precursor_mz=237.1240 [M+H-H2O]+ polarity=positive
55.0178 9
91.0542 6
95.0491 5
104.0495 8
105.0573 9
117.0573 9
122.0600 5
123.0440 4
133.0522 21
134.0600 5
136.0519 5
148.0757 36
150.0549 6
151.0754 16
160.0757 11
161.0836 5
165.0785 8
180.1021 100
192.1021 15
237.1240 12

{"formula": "C12H18N2O4", "class": "Benzene and substituted derivatives / Methoxybenzenes", "smiles": "COc1ccc(OC)c(C(O)CNC(=O)CN)c1", "name": "midodrine", "instrument": "Orbitrap ID-X, MSn scans merged into one pseudo-MS2", "collision_energy": "merged NCE 20/30/40/60"}
